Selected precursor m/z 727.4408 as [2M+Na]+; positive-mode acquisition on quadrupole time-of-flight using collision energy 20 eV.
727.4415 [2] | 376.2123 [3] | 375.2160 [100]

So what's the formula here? C21H28N4O
